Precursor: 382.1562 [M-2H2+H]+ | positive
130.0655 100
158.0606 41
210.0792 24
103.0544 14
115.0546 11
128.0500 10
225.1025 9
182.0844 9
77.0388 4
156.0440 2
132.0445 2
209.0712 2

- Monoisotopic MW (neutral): 385.1790
- Assigned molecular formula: C24H23N3O2
- Give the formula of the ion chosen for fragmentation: C24H20N3O2+
- Interpreted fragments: 210.0792 C13H10N2O+, 158.0606 C10H8NO+, 130.0655 C9H8N+
- Connectivity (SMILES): COc1ccc2[nH]cc(C3=CCN(Cc4cc5ccccc5[nH]c4=O)CC3)c2c1
- Instrument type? Bruker timsTOF Pro 2
- CE: 60 eV
- CCS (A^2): 198.3
